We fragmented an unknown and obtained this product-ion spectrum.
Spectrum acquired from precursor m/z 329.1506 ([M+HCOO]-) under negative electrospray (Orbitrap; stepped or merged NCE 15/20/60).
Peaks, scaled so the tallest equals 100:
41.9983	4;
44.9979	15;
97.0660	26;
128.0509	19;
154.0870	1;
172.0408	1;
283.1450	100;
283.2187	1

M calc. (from [M+HCOO]-): 329.1506 - 44.9982 = 284.1524 Da
Taking C17H20N2O2 from the 12 candidates at 5 ppm (-0.3 ppm error, RDBE 9).
Reading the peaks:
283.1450 C17H19N2O2-, loss of formic acid from the adduct (CH2O2)
128.0509 C9H6N-, loss of C9H15NO4
97.0660 C6H9O-, loss of C12H12N2O3
41.9983 CNO-, loss of C17H21NO3; cyanate
Everything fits O=C(NCC1(CO)CCCC1)c1ccnc2ccccc12, a C17H20N2O2 molecule.
